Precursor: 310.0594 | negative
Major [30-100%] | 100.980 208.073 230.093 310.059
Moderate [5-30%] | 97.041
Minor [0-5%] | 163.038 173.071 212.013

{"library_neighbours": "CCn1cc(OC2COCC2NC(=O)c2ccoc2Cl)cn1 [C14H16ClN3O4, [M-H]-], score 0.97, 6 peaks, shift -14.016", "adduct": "[M-H]-", "formula": "C13H14ClN3O4", "fragments": "230.093 C12H12N3O2-; 208.073 C9H10N3O3-; 100.980 C4H2ClO-; 97.041 C4H5N2O-", "groups": "amide, furan, pyrazole, aryl chloride", "smiles": "Cn1cc(OC2COCC2NC(=O)c2ccoc2Cl)cn1", "name": "2-chloro-N-[(3S,4S)-4-[(1-methyl-1H-pyrazol-4-yl)oxy]oxolan-3-yl]furan-3-carboxamide", "instrument": "Bruker timsTOF Pro 2", "collision_energy": "20 eV", "ccs": "164.8"}
